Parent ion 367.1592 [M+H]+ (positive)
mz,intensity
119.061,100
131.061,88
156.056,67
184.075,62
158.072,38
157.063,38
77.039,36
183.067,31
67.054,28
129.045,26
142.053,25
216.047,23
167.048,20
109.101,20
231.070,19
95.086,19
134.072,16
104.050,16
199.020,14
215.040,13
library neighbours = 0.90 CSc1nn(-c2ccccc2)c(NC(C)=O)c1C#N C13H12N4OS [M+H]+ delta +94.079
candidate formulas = C12H24ClFN8S (+0.6 ppm), C16H25ClF2N2O3 (-0.7 ppm), C20H22N4OS (+1.3 ppm); 81 CHNOPSFCl formulas within 10 ppm
formula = C20H22N4OS
precursor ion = C20H23N4OS+
fragments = 231.070 C11H11N4S+, 215.040 C10H7N4S+, 183.067 C10H7N4+, 109.101 C8H13+, 104.050 C7H6N+, 95.086 C7H11+, 77.039 C6H5+, 67.054 C5H7+
smiles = CSc1nn(-c2ccccc2)c(NC(=O)CC2CC3CCC2C3)c1C#N
instrument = Bruker timsTOF Pro 2
collision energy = 60 eV
ccs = 193.4
